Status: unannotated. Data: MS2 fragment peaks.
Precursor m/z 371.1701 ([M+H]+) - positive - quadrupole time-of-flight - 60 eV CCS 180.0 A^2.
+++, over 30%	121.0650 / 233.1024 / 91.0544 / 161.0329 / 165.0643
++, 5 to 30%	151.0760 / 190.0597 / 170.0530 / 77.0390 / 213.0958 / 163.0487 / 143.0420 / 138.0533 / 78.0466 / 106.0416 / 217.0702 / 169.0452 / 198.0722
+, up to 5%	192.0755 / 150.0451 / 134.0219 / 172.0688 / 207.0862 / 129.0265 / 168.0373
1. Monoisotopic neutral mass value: 370.1617
2. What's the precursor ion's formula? C17H22F3N4O2+
3. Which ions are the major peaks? 217.0702 C8H8F3N4+; 190.0597 C7H7F3N3+; 170.0530 C7H6F2N3+; 161.0329 C6H4F3N2+; 151.0760 C9H11O2+; 121.0650 C8H9O+; 91.0544 C7H7+; 77.0390 C6H5+
4. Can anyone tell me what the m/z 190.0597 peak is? C7H7F3N3+
5. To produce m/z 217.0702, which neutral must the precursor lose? C9H14O2
6. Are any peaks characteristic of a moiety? 121.0650 = methoxybenzyl, 91.0544 = benzyl/tropylium, 77.0390 = phenyl
7. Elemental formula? C17H21F3N4O2
8. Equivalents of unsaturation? 8
9. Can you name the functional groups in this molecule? methoxy; aniline nitrogen; benzene ring; pyrimidine; trifluoromethyl
10. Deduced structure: COc1ccc(CN(C)c2nc(N(C)C)cc(C(F)(F)F)n2)c(OC)c1
11. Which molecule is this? N2-[(2,4-dimethoxyphenyl)methyl]-N2,N4,N4-trimethyl-6-(trifluoromethyl)pyrimidine-2,4-diamine
